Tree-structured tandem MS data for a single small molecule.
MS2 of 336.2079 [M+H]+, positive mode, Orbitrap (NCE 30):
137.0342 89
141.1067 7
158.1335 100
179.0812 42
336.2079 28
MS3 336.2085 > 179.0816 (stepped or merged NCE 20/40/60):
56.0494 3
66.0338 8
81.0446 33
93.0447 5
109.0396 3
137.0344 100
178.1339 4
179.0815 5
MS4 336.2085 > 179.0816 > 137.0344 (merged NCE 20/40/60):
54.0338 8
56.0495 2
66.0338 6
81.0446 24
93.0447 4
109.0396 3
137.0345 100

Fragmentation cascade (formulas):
C18H27FN3O2+ -(C9H16FN)-> C9H11N2O2+ -(C3H6)-> C6H5N2O2+
What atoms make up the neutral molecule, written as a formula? C18H26FN3O2
Which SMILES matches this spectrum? CC(C)Oc1cnccc1NC(=O)N1C2CCC1CC(CCF)C2
